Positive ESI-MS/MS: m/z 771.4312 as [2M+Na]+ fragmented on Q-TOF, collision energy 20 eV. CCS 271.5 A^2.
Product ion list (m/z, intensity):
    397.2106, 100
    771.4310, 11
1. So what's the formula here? C21H30N2O4
